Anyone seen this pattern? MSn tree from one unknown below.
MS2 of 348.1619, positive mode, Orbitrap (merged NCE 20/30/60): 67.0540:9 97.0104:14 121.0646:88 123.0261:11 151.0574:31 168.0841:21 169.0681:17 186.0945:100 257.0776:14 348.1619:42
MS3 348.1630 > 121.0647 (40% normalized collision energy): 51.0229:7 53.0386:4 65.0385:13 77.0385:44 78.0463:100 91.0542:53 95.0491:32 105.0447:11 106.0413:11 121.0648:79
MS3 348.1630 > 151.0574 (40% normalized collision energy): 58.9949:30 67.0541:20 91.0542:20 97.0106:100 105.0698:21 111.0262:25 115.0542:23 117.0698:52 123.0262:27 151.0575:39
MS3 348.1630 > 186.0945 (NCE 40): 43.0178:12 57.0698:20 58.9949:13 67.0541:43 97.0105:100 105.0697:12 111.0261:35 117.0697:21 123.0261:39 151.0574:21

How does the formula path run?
C19H26NO3S+ -(C11H17NO2S)-> C8H9O+
C19H26NO3S+ -(C10H15NO3)-> C9H11S+
C19H26NO3S+ -(C10H10O2)-> C9H16NOS+
{"adduct": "[M+H]+", "formula": "C19H25NO3S", "smiles": "COc1ccc(CCC(=O)NCCC(CCO)c2cccs2)cc1"}
